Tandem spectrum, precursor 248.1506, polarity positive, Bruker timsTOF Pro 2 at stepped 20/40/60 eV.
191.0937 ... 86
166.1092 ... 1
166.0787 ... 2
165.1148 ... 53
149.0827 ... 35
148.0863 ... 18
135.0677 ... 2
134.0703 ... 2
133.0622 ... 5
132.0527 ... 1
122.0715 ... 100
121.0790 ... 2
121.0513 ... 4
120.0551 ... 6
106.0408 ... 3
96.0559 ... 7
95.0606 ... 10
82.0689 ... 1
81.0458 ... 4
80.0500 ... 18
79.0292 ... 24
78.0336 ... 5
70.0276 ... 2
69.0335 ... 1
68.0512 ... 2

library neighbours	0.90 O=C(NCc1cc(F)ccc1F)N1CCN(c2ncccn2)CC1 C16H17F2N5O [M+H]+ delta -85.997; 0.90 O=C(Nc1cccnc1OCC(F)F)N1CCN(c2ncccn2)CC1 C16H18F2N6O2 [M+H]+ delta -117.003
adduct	[M+H]+
formula	C12H17N5O
precursor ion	C12H18N5O+
fragments	191.0937 C9H11N4O+; 165.1148 C8H13N4+; 122.0715 C6H8N3+
smiles	O=C(NC1CC1)N1CCN(c2ncccn2)CC1
